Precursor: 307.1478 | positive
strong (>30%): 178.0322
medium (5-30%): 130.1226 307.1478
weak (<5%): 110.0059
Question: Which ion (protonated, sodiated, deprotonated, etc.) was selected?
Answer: [M+H]+
Question: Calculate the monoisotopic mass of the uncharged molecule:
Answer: 306.1402
Question: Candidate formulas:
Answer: C16H22N2O2S (+1.1 ppm), C13H23FN2O3S (-2.7 ppm), C14H24FO4P (+2.9 ppm), C13H20F2N2O4 (+4.6 ppm); 16 CHNOPSFCl formulas within 5 ppm
Question: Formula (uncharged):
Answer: C16H22N2O2S
Question: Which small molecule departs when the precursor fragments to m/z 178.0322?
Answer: C7H15NO
Question: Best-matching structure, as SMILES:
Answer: Cc1oc(-c2cccs2)nc1CN1CCCC(CCO)C1
Question: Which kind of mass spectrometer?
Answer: Orbitrap ID-X
Question: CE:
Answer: 30% (normalized)
